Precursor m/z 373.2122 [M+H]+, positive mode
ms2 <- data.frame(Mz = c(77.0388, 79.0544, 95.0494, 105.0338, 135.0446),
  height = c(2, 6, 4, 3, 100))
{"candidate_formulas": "C21H28N2O4 (0.0 ppm), C24H27F3 (-4.2 ppm), C18H35ClF2OS (-4.3 ppm), C12H27F3N8S (+4.8 ppm), C11H29FN8O3S (-4.9 ppm); 30 CHNOPSFCl formulas within 5 ppm", "formula": "C21H28N2O4", "precursor_ion": "C21H29N2O4+", "fragments": "135.0446 C8H7O2+, 95.0494 C6H7O+, 79.0544 C6H7+", "diagnostic_ions": "135.0446 = methylenedioxybenzyl or methoxybenzoyl; 77.0388 = phenyl", "smiles": "CN1CCC(C(=O)N(Cc2ccc3c(c2)OCO3)C2CCCCC2)CC1=O", "instrument": "Orbitrap ID-X", "collision_energy": "NCE 60%"}
